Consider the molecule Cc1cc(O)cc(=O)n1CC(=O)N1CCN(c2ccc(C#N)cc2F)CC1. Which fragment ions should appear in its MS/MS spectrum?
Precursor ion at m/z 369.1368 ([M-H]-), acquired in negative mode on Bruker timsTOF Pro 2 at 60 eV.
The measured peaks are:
strong (>30%): 94.030 122.024 136.040 164.035
medium (5-30%): 92.051 95.015 96.046 100.020 108.045 120.045 135.036
weak (<5%): 66.000 82.030 93.034 109.030 115.029 120.026 149.012
CCS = 184.2
